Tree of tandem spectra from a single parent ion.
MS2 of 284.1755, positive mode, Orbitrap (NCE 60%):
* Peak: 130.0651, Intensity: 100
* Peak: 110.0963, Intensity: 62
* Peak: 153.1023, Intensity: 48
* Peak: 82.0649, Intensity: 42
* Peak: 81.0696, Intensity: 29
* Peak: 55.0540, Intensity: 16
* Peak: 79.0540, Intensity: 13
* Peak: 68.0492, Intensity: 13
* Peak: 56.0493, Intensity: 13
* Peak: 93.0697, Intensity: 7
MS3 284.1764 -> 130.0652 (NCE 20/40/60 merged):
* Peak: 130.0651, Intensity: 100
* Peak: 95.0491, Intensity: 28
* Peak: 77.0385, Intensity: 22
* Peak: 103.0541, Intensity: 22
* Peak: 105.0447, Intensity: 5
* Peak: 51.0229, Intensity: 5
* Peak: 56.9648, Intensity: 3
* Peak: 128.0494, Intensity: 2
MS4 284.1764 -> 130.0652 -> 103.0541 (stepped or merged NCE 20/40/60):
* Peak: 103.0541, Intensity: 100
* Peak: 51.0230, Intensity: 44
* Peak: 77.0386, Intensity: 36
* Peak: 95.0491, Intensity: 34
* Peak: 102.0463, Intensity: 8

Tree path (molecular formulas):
C17H22N3O+ -(C8H14N2O)-> C9H8N+ -(CHN)-> C8H7+
adduct	[M+H]+
formula	C17H21N3O
smiles	O=C(Cc1c[nH]c2ccccc12)NC1CN2CCC1CC2
